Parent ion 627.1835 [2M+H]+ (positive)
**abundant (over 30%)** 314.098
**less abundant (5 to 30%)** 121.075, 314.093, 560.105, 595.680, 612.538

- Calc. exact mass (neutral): 313.0885
- Determine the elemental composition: C16H15N3O2S
- Identify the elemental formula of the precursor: C32H31N6O4S2+
- Top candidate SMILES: Cc1ccccc1-c1cc(NS(=O)(=O)c2ccccc2)[nH]n1
- Instrument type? Bruker timsTOF Pro 2
- CE: 40 eV
- CCS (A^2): 239.0
